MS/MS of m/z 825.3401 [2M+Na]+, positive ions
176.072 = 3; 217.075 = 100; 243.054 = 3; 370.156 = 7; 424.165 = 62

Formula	C21H24FN3O4
Fragments	370.156 C20H21FN3O3+; 243.054 C11H9FN2NaO2+; 217.075 C10H11FN2NaO+
Smiles	CCCc1c(C(=O)Nc2ccc(F)c(N3CCCC3=O)c2)[nH]c(C)c1C(=O)OC
Name	methyl 5-{[4-fluoro-3-(2-oxopyrrolidin-1-yl)phenyl]carbamoyl}-2-methyl-4-propyl-1H-pyrrole-3-carboxylate
Instrument	Bruker timsTOF Pro 2
Collision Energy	60 eV
Ccs	282.0
